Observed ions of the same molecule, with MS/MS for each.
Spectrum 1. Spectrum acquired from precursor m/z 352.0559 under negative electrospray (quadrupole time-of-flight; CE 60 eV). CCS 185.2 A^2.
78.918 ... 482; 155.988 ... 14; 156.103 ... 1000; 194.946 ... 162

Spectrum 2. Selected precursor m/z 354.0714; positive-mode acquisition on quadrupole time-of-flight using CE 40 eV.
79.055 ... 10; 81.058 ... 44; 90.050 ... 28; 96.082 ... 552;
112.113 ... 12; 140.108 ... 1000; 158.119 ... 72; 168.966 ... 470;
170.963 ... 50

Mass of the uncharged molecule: 353.0632 from 352.0559 as [M-H]-; 353.0641 from 354.0714 as [M+H]+.
1. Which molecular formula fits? C16H20BrNO3
2. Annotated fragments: from the [M-H]- precursor, 194.946 C8H4BrO-; 156.103 C8H14NO2-; 78.918 Br-
3. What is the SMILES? O=C(O)CCC1CCCN(C(=O)Cc2ccc(Br)cc2)C1
